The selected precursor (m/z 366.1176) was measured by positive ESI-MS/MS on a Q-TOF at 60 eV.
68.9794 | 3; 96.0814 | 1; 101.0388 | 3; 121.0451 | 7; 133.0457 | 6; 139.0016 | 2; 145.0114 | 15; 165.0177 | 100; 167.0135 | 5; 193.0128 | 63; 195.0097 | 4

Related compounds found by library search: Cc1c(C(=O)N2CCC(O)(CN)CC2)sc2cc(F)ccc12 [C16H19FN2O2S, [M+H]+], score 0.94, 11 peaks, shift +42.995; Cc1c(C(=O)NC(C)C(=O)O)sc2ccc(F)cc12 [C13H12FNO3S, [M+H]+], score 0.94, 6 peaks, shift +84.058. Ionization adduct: [M+H]+. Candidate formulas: C18H20FNO4S (+1.7 ppm), C12H21Cl2N7O2 (-8.4 ppm), C15H16FN5O5 (-8.8 ppm); 100 CHNOPSFCl formulas within 10 ppm. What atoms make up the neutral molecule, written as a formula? C18H20FNO4S. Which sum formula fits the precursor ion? C18H21FNO4S+. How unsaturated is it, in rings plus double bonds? 9. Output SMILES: COCC1(C(=O)O)CCN(C(=O)c2sc3cc(F)ccc3c2C)CC1. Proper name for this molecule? 1-(6-fluoro-3-methyl-1-benzothiophene-2-carbonyl)-4-(methoxymethyl)piperidine-4-carboxylic acid.
